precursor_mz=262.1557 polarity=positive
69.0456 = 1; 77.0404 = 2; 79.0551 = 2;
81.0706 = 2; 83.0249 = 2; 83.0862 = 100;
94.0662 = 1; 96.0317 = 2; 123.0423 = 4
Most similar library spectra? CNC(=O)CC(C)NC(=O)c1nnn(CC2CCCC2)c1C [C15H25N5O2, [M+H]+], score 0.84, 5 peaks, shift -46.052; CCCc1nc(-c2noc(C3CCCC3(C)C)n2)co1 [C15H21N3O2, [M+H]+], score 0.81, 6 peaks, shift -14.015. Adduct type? [M+H]+. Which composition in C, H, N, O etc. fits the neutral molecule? C14H19N3O2. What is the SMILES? CCCc1nc(-c2noc(C3CCCCC3)n2)co1. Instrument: Bruker timsTOF Pro 2. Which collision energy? 60 eV. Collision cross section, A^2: 168.8.
